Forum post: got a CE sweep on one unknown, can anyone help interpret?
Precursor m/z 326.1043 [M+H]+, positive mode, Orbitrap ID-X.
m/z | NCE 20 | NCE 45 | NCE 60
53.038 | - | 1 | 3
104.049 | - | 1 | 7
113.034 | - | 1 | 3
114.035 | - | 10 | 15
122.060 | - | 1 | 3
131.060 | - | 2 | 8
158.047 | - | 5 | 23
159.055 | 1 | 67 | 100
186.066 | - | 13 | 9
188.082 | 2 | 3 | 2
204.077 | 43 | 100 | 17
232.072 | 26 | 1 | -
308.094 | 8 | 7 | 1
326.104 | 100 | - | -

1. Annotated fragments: 186.066 C10H8N3O+
2. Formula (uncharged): C16H12FN5O2
3. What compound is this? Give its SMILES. Cc1cc(Oc2cncnc2)cc(C(=O)Nc2ccc(F)cn2)n1
4. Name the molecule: Auglurant
